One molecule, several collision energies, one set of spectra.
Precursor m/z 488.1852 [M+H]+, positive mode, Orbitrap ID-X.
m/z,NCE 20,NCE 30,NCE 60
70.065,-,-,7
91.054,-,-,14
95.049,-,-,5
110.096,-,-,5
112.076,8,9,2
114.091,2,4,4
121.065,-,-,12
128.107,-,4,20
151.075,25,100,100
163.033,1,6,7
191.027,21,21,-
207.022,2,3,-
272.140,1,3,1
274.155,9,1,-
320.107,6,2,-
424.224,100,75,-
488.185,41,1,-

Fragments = 191.027 C9H7N2OS+; 151.075 C9H11O2+; 128.107 C7H14NO+; 121.065 C8H9O+; 91.054 C7H7+
Formula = C24H29N3O6S
Smiles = O1C(C)CN(C(=O)Cn2c(S(=O)(=O)Cc3cc(OC)cc(OC)c3)nc3ccccc32)CC1C
